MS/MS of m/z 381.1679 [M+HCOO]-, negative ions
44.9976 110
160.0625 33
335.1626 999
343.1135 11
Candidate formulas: C18H20N6O (-0.5 ppm), C17H30ClFOS (+2.1 ppm), C15H29FN2OS2 (-2.5 ppm), C15H26F2N2O2S (+4.1 ppm), C17H24F4O2 (-4.6 ppm); 20 CHNOPSFCl formulas within 5 ppm. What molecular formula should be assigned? C18H20N6O. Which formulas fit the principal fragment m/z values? 335.1626 C18H19N6O-; 160.0625 C7H6N5-. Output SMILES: CCc1ccc(C(=O)NCCNc2cc(-n3cccn3)ncn2)cc1. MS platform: Orbitrap ID-X. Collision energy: NCE 20%.
